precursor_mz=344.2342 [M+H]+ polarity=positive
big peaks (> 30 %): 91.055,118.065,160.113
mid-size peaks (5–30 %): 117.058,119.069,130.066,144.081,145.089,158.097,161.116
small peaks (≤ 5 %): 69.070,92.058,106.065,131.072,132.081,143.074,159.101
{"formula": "C20H29N3O2", "fragments": "160.113 C11H14N+, 158.097 C11H12N+, 145.089 C10H11N+, 144.081 C10H10N+, 130.066 C9H8N+, 118.065 C8H8N+, 117.058 C8H7N+, 91.055 C7H7+", "smiles": "CN(Cc1ccccc1N1CCCC1)C(=O)CNC(=O)C1CCCC1", "instrument": "Bruker timsTOF Pro 2", "collision_energy": "60 eV", "ccs": "181.1"}
